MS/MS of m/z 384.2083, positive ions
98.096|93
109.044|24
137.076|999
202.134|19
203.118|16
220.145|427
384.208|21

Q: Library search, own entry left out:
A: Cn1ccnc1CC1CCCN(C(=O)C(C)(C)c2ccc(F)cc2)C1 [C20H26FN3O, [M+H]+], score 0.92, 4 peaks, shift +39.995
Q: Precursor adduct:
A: [M+H]+
Q: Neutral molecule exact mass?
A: 383.2009
Q: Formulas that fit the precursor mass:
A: C22H26FN3O2 (+0.3 ppm), C23H30NO2P (-1.0 ppm), C24H30ClNO (-1.5 ppm), C17H27ClFN7 (+2.5 ppm), C19H27F2N3O3 (-2.7 ppm); 28 CHNOPSFCl formulas within 5 ppm
Q: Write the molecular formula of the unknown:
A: C22H26FN3O2
Q: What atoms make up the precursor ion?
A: C22H27FN3O2+
Q: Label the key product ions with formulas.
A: 220.145 C12H18N3O+, 137.076 C9H10F+, 98.096 C6H12N+
Q: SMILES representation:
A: N(CC1CCN(C(=O)C(C)(C)c2ccc(F)cc2)CC1)C(=O)c1ccccn1
Q: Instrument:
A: Orbitrap ID-X
Q: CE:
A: 30% (normalized)
